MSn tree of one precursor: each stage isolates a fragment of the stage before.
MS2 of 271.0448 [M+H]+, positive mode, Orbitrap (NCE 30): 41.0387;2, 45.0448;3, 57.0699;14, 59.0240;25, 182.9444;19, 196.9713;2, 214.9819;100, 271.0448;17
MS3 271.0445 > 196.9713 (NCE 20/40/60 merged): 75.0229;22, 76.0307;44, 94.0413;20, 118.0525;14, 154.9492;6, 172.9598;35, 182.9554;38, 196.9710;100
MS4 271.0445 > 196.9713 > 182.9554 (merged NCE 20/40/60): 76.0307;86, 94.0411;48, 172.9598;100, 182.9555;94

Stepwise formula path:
C11H16BrN2O+ -(C4H10O)-> C7H6BrN2+ -(CH2)-> C6H4BrN2+
1. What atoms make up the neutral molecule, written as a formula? C11H15BrN2O
2. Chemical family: Benzenoids > Benzene and substituted derivatives > Benzoic acids and derivatives
3. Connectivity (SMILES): CCCCNNC(=O)c1ccc(Br)cc1
